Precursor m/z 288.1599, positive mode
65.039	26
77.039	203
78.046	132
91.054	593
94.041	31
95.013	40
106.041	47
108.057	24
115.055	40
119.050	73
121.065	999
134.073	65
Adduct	[M+H]+
Formula	C17H21NO3
Precursor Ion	C17H22NO3+
Diagnostic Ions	121.065 = methoxybenzyl; 91.054 = benzyl/tropylium; 77.039 = phenyl
Smiles	CCN(C(=O)c1ccoc1)C(C)Cc1ccc(OC)cc1
Instrument	Bruker timsTOF Pro 2
Collision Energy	60 eV
Ccs	162.7
